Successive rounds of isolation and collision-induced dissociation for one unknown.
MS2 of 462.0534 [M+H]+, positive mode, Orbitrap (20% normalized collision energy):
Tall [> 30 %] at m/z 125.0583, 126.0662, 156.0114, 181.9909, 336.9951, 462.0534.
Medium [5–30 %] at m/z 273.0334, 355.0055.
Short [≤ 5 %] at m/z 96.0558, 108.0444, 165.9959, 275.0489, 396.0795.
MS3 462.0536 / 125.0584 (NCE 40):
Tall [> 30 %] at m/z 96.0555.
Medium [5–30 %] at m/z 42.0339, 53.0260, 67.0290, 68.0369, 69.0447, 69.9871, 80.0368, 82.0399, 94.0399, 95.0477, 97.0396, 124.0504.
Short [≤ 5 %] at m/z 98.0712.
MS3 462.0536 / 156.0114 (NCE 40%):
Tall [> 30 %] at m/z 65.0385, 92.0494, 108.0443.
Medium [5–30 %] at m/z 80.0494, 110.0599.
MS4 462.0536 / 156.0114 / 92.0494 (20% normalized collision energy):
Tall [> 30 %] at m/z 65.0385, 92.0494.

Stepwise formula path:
C18H16N5O6S2+, minus C13H9N2O5S2 gives C5H7N3O+
C18H16N5O6S2+, minus C12H10N4O4S gives C6H6NO2S+, minus O2S gives C6H6N+
Proposed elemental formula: C18H15N5O6S2. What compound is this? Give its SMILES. COc1nccnc1NS(=O)(=O)c1ccc(NC(=O)C=Cc2ccc([N+](=O)[O-])s2)cc1. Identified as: Necrosulfonamide.
